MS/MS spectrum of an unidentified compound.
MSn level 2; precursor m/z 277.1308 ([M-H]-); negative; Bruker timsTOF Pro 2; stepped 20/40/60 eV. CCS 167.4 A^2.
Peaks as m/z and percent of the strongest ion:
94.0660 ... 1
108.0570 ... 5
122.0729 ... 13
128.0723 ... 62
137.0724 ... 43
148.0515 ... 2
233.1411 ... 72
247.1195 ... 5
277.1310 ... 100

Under [M-H]-, neutral M equals 277.1308 + 1.0073 = 278.1381 Da.
Accurate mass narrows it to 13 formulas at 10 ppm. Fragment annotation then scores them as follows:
C13H18N4O3 +0.7 ppm, 100%
C10H19FN4O4 -3.4 ppm, 97%
C11H23N2O4P -5.3 ppm, 52%
C12H22O7 +5.5 ppm, 38%
Formula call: C13H18N4O3 | +0.7 ppm | RDBE 7
Going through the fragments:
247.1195 C12H15N4O2-, loss of formaldehyde (CH2O)
233.1411 C12H17N4O-, loss of carbon dioxide (CO2)
128.0723 C6H10NO2-, loss of C7H7N3O
122.0729 C6H8N3-, loss of C7H9NO3
108.0570 C5H6N3-, loss of C8H11NO3
Substructures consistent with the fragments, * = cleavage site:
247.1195 *C(=O)C1(*)CCN(C(=O)Cn2cc(C3CC3)nn2)C1
233.1411 *C1(C)CCN(C(=O)Cn2cc(C3CC3)nn2)C1
128.0723 *N1CCC(C)(C(=O)O)C1
122.0729 *Cn1cc(C2CC2)nn1
The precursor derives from 1-[2-(4-cyclopropyl-1H-1,2,3-triazol-1-yl)acetyl]-3-methylpyrrolidine-3-carboxylic acid (C13H18N4O3), SMILES CC1(C(=O)O)CCN(C(=O)Cn2cc(C3CC3)nn2)C1.
